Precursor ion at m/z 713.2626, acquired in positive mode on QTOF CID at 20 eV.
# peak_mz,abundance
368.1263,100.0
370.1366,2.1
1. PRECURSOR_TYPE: [2M+Na]+
2. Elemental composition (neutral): C22H19NO3
3. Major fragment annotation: 368.1263 C22H19NNaO3+
